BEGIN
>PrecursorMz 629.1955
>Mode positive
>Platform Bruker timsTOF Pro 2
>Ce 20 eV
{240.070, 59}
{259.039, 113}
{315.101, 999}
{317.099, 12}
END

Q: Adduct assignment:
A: [2M+H]+
Q: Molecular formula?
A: C13H18N2O5S
Q: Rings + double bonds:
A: 6
Q: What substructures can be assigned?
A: carboxylic acid; amide; sulfonamide; benzene ring
Q: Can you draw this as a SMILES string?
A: CC(C)(C)NS(=O)(=O)c1ccc(C(=O)NCC(=O)O)cc1
